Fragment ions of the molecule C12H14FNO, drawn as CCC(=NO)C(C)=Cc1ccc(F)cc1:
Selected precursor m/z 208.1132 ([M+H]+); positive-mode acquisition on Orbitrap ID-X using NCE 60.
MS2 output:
+++ (above 30% of base peak): 56.0495,109.0448,113.0397,115.0542,133.0448,135.0604,161.0636,162.0714,175.0794,176.0872,190.1028
